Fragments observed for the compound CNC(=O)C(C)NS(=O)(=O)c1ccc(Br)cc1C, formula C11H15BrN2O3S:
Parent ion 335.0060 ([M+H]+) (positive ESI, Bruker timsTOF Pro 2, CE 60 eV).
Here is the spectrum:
89.039 59 C7H5+
90.047 100 C7H6+
104.027 2
110.019 11 C6H6S+
137.008 3
168.966 92 C7H6Br+
CCS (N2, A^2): 166.2
